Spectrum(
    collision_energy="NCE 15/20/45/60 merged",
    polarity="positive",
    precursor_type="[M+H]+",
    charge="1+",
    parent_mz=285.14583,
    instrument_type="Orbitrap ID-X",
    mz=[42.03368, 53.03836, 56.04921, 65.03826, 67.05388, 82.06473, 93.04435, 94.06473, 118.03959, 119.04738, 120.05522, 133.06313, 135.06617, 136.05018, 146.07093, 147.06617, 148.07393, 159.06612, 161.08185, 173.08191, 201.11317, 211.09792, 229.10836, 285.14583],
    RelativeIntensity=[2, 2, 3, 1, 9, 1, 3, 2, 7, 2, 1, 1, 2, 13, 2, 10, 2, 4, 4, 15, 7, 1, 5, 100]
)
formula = C14H16N6O
smiles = c1(C)noc(C2CCCN(c3ncnc4[nH]ccc34)C2)n1
